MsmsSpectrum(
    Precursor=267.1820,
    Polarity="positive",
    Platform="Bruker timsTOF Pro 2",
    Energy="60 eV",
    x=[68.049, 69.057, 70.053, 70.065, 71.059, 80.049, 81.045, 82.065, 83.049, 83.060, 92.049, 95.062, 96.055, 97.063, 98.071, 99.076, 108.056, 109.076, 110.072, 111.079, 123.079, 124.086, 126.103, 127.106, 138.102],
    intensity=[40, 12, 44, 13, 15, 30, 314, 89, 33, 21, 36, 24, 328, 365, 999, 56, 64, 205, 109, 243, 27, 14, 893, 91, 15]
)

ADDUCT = [M+H]+
FORMULA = C13H22N4O2
RDBE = 5
GROUPS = amide; pyrazole
SMILES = CCc1[nH]nc(NC(=O)CNC(=O)C(C)(C)C)c1C
NAME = N-{[(5-ethyl-4-methyl-1H-pyrazol-3-yl)carbamoyl]methyl}-2,2-dimethylpropanamide
